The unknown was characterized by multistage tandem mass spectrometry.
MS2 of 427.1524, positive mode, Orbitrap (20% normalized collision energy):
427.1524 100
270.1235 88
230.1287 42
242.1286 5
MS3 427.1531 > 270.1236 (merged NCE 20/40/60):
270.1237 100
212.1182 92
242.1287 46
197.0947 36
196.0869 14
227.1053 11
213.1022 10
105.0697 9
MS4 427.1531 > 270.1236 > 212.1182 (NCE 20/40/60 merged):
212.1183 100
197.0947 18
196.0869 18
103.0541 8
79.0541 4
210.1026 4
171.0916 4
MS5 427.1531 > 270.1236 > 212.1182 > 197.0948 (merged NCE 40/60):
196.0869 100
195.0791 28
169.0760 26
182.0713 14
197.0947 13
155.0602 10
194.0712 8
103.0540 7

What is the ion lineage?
C22H24ClN4O3+ -(C7H8ClNO)-> C15H16N3O2+ -(C2H2O2)-> C13H14N3+ -(CH3)-> C12H11N3+
Question: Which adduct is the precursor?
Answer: [M+H]+
Question: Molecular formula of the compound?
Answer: C22H23ClN4O3
Question: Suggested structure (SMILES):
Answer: COc1ccc(NC(=O)Cn2c(Nc3cc(C)cc(C)c3)nc(C)cc2=O)cc1Cl
